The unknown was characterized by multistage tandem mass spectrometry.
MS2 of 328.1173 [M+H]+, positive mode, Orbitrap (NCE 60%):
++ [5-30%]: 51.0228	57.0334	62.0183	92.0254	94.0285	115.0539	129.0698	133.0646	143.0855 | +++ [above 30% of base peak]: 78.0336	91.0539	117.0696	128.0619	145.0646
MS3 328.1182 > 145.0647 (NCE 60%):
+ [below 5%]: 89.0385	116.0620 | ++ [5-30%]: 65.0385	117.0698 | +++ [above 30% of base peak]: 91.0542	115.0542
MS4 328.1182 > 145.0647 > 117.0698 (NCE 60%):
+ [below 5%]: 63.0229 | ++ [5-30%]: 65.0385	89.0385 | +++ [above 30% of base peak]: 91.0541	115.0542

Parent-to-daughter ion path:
C18H18NO5+ -(C8H9NO4)-> C10H9O+ -(CO)-> C9H9+
{"formula": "C18H17NO5", "smiles": "O=C1OC(COc2ccccc2[N+](=O)[O-])CC1Cc1ccccc1", "name": "3BDO"}
